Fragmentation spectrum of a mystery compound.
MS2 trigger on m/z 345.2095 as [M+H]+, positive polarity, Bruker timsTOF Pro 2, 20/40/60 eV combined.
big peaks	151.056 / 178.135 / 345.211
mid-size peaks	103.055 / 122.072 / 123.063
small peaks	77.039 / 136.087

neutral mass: 344.2012
precursor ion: C19H26FN4O+
formula: C19H25FN4O
smiles: Cc1cc(C(=O)NCCCc2nnc3n2CCCCC3)cc(C)c1F
